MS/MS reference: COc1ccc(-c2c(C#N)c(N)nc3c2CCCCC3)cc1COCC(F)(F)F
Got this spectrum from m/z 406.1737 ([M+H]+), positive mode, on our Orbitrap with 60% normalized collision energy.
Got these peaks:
m/z;intensité
210.102;24
234.103;27
246.102;29
248.118;26
260.118;26
261.126;27
274.134;52
276.150;38
293.152;46
306.160;67
308.139;100
406.174;54
